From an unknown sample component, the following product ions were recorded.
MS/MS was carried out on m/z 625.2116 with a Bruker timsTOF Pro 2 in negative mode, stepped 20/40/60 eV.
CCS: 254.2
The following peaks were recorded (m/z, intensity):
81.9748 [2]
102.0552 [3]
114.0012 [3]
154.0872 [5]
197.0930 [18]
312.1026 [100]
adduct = [2M-H]-
neutral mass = 313.1096
formula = C13H19N3O4S
smiles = CCN(CC(=O)O)C1CC(NC(=O)c2cc(OC)ns2)C1
